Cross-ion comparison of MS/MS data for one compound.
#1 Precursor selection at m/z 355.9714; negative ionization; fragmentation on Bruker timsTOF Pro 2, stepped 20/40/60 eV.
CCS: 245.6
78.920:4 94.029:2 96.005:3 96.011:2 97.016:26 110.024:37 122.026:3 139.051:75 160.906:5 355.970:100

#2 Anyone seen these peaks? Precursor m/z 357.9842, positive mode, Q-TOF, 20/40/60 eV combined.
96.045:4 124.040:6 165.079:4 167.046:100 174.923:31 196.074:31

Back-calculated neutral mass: 356.9787 from 355.9714 as [M-H]-; 356.9769 from 357.9842 as [M+H]+.
{"formula": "C12H12BrN3O3S", "fragments": "from the [M-H]- precursor, 160.906 C4H2BrS-; 139.051 C6H7N2O2-; 110.024 C5H4NO2-; 97.016 C4H3NO2-; 78.920 Br-", "smiles": "O=C1NC(=O)C2CN(C(=O)NCc3sccc3Br)CC12", "name": "(3aR,6aS)-N-[(3-bromothiophen-2-yl)methyl]-4,6-dioxo-octahydropyrrolo[3,4-c]pyrrole-2-carboxamide"}
